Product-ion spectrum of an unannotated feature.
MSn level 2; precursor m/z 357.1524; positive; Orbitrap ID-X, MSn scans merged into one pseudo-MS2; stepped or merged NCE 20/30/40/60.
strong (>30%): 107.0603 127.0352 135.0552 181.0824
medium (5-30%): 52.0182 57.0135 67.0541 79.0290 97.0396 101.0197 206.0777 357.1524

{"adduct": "[M+H]+", "formula": "C19H18F2N4O", "smiles": "Fc1ccc(C2(c3noc(CCc4cnccn4)n3)CCCC2)c(F)c1"}
